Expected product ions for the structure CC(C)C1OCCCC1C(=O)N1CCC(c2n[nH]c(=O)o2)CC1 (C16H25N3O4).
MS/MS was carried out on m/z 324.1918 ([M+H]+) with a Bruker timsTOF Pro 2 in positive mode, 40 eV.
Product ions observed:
S (>30%): 109.1021 [C8H13+], 125.0722 [C6H9N2O+], 153.0668 [C7H9N2O2+], 168.0778 [C7H10N3O2+], 170.0935 [C7H12N3O2+], 196.0723 [C8H10N3O3+]
M (5-30%): 81.0704 [C6H9+], 95.0497 [C6H7O+], 110.0607 [C6H8NO+], 112.0763 [C6H10NO+], 127.1128 [C8H15O+], 137.0971 [C9H13O+], 140.0826 [C6H10N3O+], 152.0827 [C7H10N3O+], 250.1193 [C12H16N3O3+], 306.1818 [C16H24N3O3+], 324.1922 [C16H26N3O4+]
W (<5%): 67.0549 [C5H7+], 82.0654 [C5H8N+], 84.0813 [C5H10N+]
